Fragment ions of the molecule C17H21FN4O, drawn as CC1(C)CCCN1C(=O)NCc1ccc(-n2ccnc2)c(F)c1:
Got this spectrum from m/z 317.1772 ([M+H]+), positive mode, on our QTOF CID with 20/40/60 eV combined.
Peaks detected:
STRONG (> 30 %): 218.0728 [C11H9FN3O+], 317.1778 [C17H22FN4O+]. MEDIUM (5–30 %): 148.0559, 176.0748 [C10H9FN2+]. WEAK (≤ 5 %): 156.0685 [C10H8N2+], 175.0670 [C10H8FN2+].
